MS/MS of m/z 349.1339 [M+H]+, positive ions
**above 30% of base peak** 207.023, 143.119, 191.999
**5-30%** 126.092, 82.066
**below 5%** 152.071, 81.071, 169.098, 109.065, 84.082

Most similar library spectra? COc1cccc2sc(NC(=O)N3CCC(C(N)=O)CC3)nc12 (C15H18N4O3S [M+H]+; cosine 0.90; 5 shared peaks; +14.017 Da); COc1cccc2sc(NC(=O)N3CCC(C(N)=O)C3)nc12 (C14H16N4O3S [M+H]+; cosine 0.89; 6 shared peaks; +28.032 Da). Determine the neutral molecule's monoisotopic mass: 348.1256. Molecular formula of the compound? C16H20N4O3S. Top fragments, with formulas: 207.023 C9H7N2O2S+, 191.999 C8H4N2O2S+, 143.119 C7H15N2O+, 126.092 C7H12NO+, 82.066 C5H8N+. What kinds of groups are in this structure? amide, methoxy, urea, benzene ring, piperidine, thiazole. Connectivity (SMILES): COc1cccc2sc(NC(=O)N3CCC(CC(N)=O)CC3)nc12. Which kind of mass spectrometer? Bruker timsTOF Pro 2. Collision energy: stepped 20/40/60 eV. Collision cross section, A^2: 182.1.
